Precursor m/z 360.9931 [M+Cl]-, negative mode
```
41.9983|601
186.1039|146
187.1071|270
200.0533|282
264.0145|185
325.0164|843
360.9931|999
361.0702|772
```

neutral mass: 326.0225
formula: C14H12Cl2N2O3
groups: amide, benzene ring, furan, aryl chloride
smiles: O=C(NCCNC(=O)c1ccc(Cl)cc1Cl)c1ccco1
instrument: Orbitrap ID-X, MSn scans merged into one pseudo-MS2
collision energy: NCE 15/20/40/60 merged
